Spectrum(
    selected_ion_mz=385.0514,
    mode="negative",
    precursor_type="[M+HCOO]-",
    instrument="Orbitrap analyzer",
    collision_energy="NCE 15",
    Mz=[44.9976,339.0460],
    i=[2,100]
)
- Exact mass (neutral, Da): 340.0535
- Top-ranked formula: C13H17BrN4O2
- Report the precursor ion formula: C14H18BrN4O4-
- Major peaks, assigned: 339.0460 C13H16BrN4O2-
- From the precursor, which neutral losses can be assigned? CH2O2 (formic acid from the adduct) to 339.0460
- Suggested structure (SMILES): CCOc1cc(CNc2ncn[nH]2)cc(Br)c1OCC
